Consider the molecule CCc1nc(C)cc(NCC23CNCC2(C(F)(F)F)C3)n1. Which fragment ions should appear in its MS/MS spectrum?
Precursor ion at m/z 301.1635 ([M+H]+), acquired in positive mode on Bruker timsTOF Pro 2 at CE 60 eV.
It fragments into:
(138.1034 1.00) (94.0661 0.45) (115.0361 0.45) (95.0301 0.42) (121.0771 0.42) (83.0614 0.33) (97.0459 0.26) (116.0323 0.25) (80.0507 0.24) (104.0315 0.24) (150.1035 0.23) (123.0799 0.21) (127.0359 0.12) (77.0393 0.12) (123.0931 0.11) (164.0687 0.10) (144.0636 0.10) (124.0379 0.10)
Ion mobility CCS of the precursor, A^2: 169.8
